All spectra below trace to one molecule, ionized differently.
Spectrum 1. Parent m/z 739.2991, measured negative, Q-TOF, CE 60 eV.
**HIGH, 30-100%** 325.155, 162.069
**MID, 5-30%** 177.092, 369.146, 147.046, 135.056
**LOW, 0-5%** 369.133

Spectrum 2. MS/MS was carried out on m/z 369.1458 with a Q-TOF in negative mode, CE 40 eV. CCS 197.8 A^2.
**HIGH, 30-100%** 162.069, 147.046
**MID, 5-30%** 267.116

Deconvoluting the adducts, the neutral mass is 370.1532 from 739.2991 as [2M-H]-, 370.1531 from 369.1458 as [M-H]-.
Molecular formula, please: C20H22N2O5. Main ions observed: from the [M-H]- precursor, 267.116 C16H15N2O2-; 162.069 C10H10O2-; 147.046 C9H7O2-. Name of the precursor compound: 2-[6,7-dimethoxy-2-(6-methylpyridine-2-carbonyl)-1,2,3,4-tetrahydroisoquinolin-1-yl]acetic acid. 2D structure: c1(OC)cc2c(cc1OC)CCN(C(=O)c1cccc(C)n1)C2CC(=O)O.
